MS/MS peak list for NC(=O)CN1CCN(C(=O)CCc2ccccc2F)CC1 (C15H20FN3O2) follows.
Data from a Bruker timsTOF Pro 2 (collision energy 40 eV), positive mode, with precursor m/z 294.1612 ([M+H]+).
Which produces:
70.066=3; 77.039=4; 84.069=4; 99.092=100; 103.055=28; 109.045=17; 123.061=70; 144.114=22; 220.114=3
CCS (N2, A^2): 166.3
